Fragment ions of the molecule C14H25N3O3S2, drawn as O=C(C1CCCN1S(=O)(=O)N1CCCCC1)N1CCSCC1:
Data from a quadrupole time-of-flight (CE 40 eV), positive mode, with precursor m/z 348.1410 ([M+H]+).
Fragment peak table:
strong (>30%): 166.000
medium (5-30%): 148.043 167.995 217.101 263.052
weak (<5%): 102.038 130.033 134.027 235.058 265.049
CCS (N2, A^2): 174.3
